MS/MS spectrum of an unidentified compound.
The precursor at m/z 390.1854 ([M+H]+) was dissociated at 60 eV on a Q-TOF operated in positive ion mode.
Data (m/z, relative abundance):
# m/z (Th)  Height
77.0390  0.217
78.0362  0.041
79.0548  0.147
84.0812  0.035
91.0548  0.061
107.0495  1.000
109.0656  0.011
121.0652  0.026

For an [M+H]+ ion, the uncharged species has mass 390.1854 - 1.0073 = 389.1781 Da.
Filtering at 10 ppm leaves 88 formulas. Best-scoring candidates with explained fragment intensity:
C13H27N9OS2 +0.3 ppm, 100%
C20H24F5NO +0.8 ppm, 100%
C18H21F2N7O +1.4 ppm, 100%
C15H22F3N7O2 -1.5 ppm, 100%
C20H27N3O3S +2.1 ppm, 100%
Product-ion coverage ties C20H27N3O3S with C13H27N9OS2; formula assigned as C20H27N3O3S (+2.1 ppm, RDBE 9).
Fragments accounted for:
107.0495 C7H7O+, loss of C13H21N3O2S
91.0548 C7H7+, loss of C13H21N3O3S; benzyl/tropylium
84.0812 C5H10N+, loss of C15H18N2O3S; tetrahydropyridinium (piperidine type)
79.0548 C6H7+, loss of C14H21N3O3S
78.0362 C2H8NS+, loss of C18H20N2O3
77.0390 C6H5+, loss of C14H23N3O3S; phenyl
Compound: CC(C)Oc1ccccc1CNc1ncccc1S(=O)(=O)N1CCCCC1; Formula: C20H27N3O3S
